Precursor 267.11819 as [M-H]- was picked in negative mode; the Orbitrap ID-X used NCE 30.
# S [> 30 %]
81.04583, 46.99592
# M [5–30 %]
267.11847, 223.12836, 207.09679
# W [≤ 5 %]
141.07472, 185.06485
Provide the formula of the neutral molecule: C13H20N2O2S
Connectivity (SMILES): CSCC1CCC(C(=O)O)(n2cc(C)cn2)CC1
Which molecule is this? 1-(4-methyl-1H-pyrazol-1-yl)-4-[(methylsulfanyl)methyl]cyclohexane-1-carboxylic acid
